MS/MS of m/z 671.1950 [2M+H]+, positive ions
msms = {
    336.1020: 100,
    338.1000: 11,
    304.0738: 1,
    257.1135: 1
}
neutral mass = 335.0940
formula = C15H17N3O4S
instrument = Bruker timsTOF Pro 2
collision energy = 20/40/60 eV combined
ccs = 248.6
